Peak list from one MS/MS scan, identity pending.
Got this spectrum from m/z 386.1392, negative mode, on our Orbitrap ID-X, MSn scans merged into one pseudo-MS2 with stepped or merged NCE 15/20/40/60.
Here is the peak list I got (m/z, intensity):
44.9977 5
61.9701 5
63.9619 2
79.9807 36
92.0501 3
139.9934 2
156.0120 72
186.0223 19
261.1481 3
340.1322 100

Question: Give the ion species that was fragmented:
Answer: [M+HCOO]-
Question: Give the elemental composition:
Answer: C15H23N3O4S
Question: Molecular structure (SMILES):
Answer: CCN1CCCC1CNC(=O)c1cc(S(N)(=O)=O)ccc1OC
Question: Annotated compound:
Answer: Levosulpiride
